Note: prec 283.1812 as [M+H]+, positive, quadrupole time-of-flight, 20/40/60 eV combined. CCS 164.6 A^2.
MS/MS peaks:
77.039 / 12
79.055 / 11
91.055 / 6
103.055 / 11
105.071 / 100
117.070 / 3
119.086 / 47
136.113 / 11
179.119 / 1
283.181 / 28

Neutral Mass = 282.1732
Precursor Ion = C18H23N2O+
Fragments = 136.113 C9H14N+; 119.086 C9H11+; 117.070 C9H9+; 105.071 C8H9+; 103.055 C8H7+; 91.055 C7H7+; 79.055 C6H7+; 77.039 C6H5+
Diagnostic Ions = 91.055 = benzyl/tropylium, 77.039 = phenyl
Formula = C18H22N2O
Rdbe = 9
Groups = urea; benzene ring
Smiles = Cc1ccc(CNC(=O)NCCc2ccccc2C)cc1
